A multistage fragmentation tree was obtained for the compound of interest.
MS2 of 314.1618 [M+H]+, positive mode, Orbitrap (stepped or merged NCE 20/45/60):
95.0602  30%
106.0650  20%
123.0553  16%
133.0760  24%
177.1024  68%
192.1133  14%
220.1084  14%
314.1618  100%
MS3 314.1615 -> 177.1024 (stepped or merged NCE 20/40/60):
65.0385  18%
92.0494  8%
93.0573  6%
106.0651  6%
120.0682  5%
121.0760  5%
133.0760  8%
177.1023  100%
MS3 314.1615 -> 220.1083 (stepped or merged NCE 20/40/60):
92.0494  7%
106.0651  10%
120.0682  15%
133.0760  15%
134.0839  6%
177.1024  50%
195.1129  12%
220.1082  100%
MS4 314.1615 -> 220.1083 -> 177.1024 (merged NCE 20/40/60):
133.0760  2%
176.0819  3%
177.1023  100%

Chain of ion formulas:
C16H20N5O2+ -(C6H7N3O)-> C10H13N2O+
C16H20N5O2+ -(C5H6N2)-> C11H14N3O2+ -(CHNO)-> C10H13N2O+
FORMULA: C16H19N5O2
SMILES: c1cc(CNC(=O)c2cnnc(C)c2)nc(N2CCOCC2)c1
